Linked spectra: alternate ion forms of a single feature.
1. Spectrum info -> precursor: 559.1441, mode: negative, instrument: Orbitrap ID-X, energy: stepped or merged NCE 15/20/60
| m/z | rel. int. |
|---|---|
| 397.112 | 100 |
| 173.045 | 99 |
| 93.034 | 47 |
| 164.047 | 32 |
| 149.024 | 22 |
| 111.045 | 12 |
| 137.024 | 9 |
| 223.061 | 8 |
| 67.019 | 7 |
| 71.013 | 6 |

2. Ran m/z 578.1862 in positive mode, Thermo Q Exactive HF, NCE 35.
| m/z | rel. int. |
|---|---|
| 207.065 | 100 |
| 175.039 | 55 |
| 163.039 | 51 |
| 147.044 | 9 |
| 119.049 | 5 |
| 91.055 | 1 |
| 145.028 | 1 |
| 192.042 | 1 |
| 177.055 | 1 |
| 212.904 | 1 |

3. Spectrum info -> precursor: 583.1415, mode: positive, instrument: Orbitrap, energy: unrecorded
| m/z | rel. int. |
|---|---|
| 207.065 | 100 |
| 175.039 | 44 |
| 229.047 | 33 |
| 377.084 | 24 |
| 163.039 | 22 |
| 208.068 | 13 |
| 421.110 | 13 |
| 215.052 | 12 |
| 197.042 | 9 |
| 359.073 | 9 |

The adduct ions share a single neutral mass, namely 560.1514 from 559.1441 as [M-H]-, 560.1524 from 578.1862 as [M+NH4]+, 560.1523 from 583.1415 as [M+Na]+.
Q: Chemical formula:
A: C27H28O13
Q: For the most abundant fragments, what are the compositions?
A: from the [M-H]- precursor, 397.112 C18H21O10-; 173.045 C7H9O5-; 164.047 C9H8O3-; 149.024 C8H5O3-; 93.034 C6H5O-
Q: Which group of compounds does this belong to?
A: Organic oxygen compounds > Organooxygen compounds > Alcohols and polyols
Q: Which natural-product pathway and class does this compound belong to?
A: Shikimates and Phenylpropanoids; Phenylpropanoids (C6-C3); Cinnamic acids and derivatives
Q: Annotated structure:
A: COc1cc(C=CC(=O)OC2C(O)CC(O)(C(=O)O)CC2OC(=O)C=Cc2ccc(O)c(O)c2)cc(OC)c1O
Q: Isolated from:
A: Gardenia jasminoides
